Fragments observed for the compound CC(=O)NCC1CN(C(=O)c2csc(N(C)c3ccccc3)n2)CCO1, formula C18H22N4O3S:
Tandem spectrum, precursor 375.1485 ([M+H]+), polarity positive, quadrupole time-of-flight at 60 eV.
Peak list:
**STRONG, above 30% of base peak** 189.0490; 149.0303; 118.0658
**MEDIUM, 5-30%** 217.0442; 162.0380; 161.0179; 136.0222; 77.0391
